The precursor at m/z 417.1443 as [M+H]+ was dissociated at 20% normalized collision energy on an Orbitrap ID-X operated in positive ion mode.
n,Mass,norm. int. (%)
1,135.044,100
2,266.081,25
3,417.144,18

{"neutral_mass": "416.1372", "candidate_formulas": "C24H20N2O5 (-0.5 ppm), C10H23F3N4O10 (+1.0 ppm), C15H26ClFN2O8 (+2.0 ppm), C17H25F5N2S2 (-2.2 ppm), C21H21FN2O6 (-3.2 ppm); 102 CHNOPSFCl formulas within 5 ppm", "formula": "C24H20N2O5", "fragments": "266.081 C16H12NO3+; 135.044 C8H7O2+", "smiles": "CCN1C(=O)c2ccccc2Oc2ccc(C(=O)NCc3ccc4c(c3)OCO4)cc21", "name": "N-(1,3-BENZODIOXOL-5-YLMETHYL)-10-ETHYL-11-OXO-10,11-DIHYDRODIBENZO[B,F][1,4]OXAZEPINE-8-CARBOXAMIDE"}
